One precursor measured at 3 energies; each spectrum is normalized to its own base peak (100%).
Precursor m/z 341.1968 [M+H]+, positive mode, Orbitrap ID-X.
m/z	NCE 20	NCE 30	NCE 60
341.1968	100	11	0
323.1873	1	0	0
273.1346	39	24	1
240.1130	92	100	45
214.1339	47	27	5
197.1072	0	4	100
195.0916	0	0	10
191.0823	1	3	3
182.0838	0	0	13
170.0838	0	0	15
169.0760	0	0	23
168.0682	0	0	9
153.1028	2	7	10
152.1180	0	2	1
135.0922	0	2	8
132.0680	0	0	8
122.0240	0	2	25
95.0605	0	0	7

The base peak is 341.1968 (C19H25N4O2+) when the collision energy is low and 197.1072 (C13H13N2+) when it is high.
1. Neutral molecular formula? C19H24N4O2
2. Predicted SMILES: O=C(NCC1CCCO1)N1CCC(c2ccc3cccnc3n2)CC1
3. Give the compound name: 4-(1,8-naphthyridin-2-yl)-N-[(oxolan-2-yl)methyl]piperidine-1-carboxamide
